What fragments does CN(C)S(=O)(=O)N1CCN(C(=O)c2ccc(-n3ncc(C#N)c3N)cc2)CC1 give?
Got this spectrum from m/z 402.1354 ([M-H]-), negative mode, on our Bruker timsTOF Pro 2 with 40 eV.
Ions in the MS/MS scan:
90.010	56	C4N3-
91.017	8
182.060	11
196.075	16
209.083	3	C12H9N4-
224.093	4
227.094	11	C12H11N4O-
238.073	8
238.111	3	C13H12N5-
252.089	10	C13H10N5O-
266.105	4	C14H12N5O-
279.100	4	C14H11N6O-
293.116	100	C15H13N6O-
336.113	20	C14H18N5O3S-
402.135	50	C17H20N7O3S-
Collision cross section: 203.0
